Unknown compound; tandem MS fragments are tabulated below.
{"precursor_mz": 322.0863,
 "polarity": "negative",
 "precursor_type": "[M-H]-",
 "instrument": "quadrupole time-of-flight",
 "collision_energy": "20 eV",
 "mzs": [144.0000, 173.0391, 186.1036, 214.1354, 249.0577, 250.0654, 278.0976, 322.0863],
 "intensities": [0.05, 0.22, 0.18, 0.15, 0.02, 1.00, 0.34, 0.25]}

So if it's [M-H]-, the molecule itself is 322.0863 + 1.0073 = 323.0936 Da.
65 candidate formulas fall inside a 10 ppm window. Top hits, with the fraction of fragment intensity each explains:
C14H17N3O4S -1.2 ppm, 100%
C9H18ClN7O2S +1.4 ppm, 91%
C9H17F4N3O3S +2.8 ppm, 92%
C7H20ClFN5O4P +3.2 ppm, 92%
best_formula=C14H17N3O4S ppm_error=-1.2 rdbe=8
MS2 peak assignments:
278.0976 C13H16N3O2S-, loss of carbon dioxide (CO2)
250.0654 C11H12N3O2S-, loss of C3H4O2
173.0391 C6H9N2O2S-, loss of C8H7NO2
144.0000 C4H4N2O2S-, loss of C10H12NO2
Taken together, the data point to 2-(N-methyl-1-ethyl-2-methyl-1H-imidazole-4-sulfonamido)benzoic acid (C14H17N3O4S; CCn1cc(S(=O)(=O)N(C)c2ccccc2C(=O)O)nc1C).
